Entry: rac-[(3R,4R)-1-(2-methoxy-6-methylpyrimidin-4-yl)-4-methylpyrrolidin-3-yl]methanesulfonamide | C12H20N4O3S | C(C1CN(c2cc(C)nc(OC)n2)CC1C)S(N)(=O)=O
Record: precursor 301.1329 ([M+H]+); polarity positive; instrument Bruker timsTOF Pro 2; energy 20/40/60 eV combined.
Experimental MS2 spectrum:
m/z	intensidad	asignación
301.134	1.000	C12H21N4O3S+
220.145	0.130	C12H18N3O+
206.129	0.243	C11H16N3O+
192.113	0.102	C10H14N3O+
178.098	0.093	C9H12N3O+
166.097	0.032	C8H12N3O+
165.093	0.030
164.083	0.132	C8H10N3O+
153.089	0.091
152.083	0.162	C7H10N3O+
151.087	0.030	C8H11N2O+
150.067	0.038	C7H8N3O+
138.068	0.093
137.071	0.040	C7H9N2O+
124.063	0.075	C6H8N2O+
123.056	0.073	C6H7N2O+
